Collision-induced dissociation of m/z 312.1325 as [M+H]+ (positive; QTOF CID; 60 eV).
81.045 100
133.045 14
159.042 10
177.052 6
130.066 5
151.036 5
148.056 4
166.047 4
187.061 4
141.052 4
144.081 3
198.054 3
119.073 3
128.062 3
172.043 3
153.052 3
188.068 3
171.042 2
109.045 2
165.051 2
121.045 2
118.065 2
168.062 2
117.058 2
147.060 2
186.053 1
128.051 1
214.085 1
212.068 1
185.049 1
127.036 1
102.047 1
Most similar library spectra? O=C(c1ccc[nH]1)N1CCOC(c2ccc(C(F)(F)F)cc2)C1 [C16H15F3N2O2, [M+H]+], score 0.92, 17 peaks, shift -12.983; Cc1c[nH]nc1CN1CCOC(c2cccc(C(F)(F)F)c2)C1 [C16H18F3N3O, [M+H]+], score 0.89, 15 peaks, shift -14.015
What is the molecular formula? C15H16F3N3O
Exercise: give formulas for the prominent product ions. 187.061 C9H8F3N+, 177.052 C8H8F3O+, 159.042 C8H6F3+, 133.045 C9H6F+, 130.066 C9H8N+
Structure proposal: c1cc(C(F)(F)F)ccc1C1CN(Cc2c[nH]cn2)CCO1
Chemical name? 4-[(1H-imidazol-4-yl)methyl]-2-[4-(trifluoromethyl)phenyl]morpholine
